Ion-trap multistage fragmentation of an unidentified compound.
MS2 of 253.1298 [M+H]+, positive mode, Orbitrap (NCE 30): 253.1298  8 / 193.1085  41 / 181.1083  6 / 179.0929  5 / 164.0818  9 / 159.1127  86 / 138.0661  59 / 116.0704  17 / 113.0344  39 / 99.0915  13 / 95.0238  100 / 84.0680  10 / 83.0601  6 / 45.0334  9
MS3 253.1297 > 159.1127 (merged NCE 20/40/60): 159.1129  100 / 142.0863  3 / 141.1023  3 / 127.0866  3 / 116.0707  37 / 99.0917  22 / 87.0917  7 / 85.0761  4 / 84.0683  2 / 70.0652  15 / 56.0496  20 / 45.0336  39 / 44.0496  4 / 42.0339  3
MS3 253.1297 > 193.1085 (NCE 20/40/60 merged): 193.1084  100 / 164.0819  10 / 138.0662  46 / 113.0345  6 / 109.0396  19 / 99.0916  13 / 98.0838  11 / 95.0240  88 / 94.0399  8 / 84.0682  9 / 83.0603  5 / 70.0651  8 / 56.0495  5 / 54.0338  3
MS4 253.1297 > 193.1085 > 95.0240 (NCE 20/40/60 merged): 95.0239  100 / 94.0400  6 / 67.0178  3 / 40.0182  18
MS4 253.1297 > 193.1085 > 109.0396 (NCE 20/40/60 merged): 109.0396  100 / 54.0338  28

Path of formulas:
C11H17N4O3+ -(C4H2N2O)-> C7H15N2O2+
C11H17N4O3+ -(C2H4O2)-> C9H13N4O+ -(C5H10N2)-> C4H3N2O+
C11H17N4O3+ -(C2H4O2)-> C9H13N4O+ -(C4H8N2)-> C5H5N2O+
FORMULA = C11H16N4O3
SMILES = COCC(=O)N1CCN(C(=O)c2ccn[nH]2)CC1
